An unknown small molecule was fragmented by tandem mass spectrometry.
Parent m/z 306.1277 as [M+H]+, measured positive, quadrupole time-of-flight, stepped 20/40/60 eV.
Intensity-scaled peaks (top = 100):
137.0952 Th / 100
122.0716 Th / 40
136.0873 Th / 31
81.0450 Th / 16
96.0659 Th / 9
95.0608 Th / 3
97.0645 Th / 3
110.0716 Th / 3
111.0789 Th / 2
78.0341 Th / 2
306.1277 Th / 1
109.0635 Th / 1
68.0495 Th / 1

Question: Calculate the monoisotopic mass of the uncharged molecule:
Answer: 305.1198
Question: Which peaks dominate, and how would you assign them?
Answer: 136.0873 C7H10N3+, 122.0716 C6H8N3+, 81.0450 C4H5N2+
Question: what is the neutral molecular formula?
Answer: C15H19N3O2S
Question: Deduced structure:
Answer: COCc1ccc(S(=O)Cc2nnc(C3CC3)n2C)cc1
